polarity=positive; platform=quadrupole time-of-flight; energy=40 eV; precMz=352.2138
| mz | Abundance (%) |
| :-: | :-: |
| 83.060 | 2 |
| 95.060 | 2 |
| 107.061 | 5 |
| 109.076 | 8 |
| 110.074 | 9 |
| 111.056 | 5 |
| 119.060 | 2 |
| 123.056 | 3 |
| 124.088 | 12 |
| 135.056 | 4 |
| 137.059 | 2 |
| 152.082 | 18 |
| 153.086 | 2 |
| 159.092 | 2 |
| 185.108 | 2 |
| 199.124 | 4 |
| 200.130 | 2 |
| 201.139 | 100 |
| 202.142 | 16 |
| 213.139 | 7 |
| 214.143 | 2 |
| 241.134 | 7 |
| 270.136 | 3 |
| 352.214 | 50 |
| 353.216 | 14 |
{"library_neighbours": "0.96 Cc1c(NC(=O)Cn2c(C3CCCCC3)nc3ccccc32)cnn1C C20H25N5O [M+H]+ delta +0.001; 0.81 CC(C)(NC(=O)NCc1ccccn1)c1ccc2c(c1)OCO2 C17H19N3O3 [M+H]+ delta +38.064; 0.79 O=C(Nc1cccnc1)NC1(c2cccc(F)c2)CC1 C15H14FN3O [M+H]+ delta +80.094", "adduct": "[M+H]+", "formula": "C20H25N5O", "precursor_ion": "C20H26N5O+", "smiles": "Cc1nn(C)cc1NC(=O)Cn1c(C2CCCCC2)nc2ccccc21"}
